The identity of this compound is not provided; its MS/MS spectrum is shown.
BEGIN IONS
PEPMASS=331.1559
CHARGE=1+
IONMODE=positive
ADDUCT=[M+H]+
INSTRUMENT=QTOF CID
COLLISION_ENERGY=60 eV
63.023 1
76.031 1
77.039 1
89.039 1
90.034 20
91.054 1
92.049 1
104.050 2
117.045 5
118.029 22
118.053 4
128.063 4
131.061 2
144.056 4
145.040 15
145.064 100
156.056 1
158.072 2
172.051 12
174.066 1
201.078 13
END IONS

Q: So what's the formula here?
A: C20H18N4O
Q: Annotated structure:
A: O=C(c1ccc(-n2cncn2)cc1)N1CC=C(c2ccccc2)CC1
